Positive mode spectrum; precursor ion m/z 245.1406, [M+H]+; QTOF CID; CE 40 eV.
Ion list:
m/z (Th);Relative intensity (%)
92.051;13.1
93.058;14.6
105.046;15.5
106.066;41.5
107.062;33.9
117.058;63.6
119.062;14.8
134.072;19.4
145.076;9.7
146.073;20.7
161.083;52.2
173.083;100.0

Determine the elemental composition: C13H16N4O
Can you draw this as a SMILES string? c1ccc(-c2n[nH]cc2NC2CCOCC2)nc1
